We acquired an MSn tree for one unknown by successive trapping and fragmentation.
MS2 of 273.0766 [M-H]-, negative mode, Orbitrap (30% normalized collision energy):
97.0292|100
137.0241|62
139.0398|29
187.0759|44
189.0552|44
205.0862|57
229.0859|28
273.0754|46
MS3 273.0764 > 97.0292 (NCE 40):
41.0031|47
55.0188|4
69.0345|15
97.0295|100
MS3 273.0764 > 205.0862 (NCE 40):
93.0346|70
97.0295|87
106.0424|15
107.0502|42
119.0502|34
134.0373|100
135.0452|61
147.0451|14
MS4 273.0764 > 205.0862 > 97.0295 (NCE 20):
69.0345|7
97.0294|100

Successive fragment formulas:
C15H13O5- -(C10H8O3)-> C5H5O2-
C15H13O5- -(C3O2)-> C12H13O3- -(C7H8O)-> C5H5O2-
Formula: C15H14O5
Name: (+)-Afzelechin
Smiles: Oc1ccc(C2Oc3cc(O)cc(O)c3CC2O)cc1
